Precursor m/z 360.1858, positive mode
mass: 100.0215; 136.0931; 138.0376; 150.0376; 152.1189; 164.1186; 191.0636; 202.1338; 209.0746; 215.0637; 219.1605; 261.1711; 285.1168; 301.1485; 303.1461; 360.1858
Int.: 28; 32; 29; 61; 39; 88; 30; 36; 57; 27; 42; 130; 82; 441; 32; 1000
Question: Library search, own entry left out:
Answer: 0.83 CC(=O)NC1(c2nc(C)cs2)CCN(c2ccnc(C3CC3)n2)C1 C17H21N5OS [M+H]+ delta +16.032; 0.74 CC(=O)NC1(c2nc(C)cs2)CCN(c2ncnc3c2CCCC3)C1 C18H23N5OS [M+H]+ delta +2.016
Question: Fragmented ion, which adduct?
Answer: [M+H]+
Question: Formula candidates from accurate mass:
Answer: C19H31Cl2NO (+0.7 ppm), C10H27ClFN9S (+0.7 ppm), C18H25N5OS (+1.5 ppm), C14H30FNO6S (+2.1 ppm), C19H26N3O2P (+6.3 ppm); 48 CHNOPSFCl formulas within 10 ppm
Question: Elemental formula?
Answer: C18H25N5OS
Question: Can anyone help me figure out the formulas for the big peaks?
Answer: 301.1485 C16H21N4S+; 285.1168 C15H17N4S+; 261.1711 C14H21N4O+; 219.1605 C12H19N4+; 209.0746 C10H13N2OS+; 164.1186 C9H14N3+; 152.1189 C8H14N3+; 150.0376 C8H8NS+
Question: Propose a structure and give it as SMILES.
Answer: CC(=O)NC1(c2nc(C)cs2)CCN(c2cc(C)nc(C(C)C)n2)C1
Question: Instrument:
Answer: Bruker timsTOF Pro 2
Question: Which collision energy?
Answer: stepped 20/40/60 eV
Question: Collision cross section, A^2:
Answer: 191.9
